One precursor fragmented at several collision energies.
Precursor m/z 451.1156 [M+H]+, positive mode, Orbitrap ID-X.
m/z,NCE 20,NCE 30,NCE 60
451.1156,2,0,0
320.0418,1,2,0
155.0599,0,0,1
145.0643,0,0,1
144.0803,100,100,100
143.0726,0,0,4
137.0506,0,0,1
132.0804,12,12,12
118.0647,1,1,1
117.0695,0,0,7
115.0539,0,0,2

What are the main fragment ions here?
144.0803 C10H10N+, 132.0804 C9H10N+
Formula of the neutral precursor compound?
C21H23FN2O4S2
2D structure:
Cc1cc(S(=O)(=O)C2CS(=O)(=O)CC2NCCc2c[nH]c3ccccc23)ccc1F
